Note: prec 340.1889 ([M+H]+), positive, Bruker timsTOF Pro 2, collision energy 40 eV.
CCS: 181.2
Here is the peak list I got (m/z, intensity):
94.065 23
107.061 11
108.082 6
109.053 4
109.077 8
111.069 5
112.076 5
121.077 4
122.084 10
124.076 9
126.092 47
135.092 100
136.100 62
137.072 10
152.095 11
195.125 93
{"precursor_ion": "C17H22N7O+", "formula": "C17H21N7O", "smiles": "c1ccccc1-n1ncnc1CN1CC(OC)C(c2cn(C)nn2)C1"}
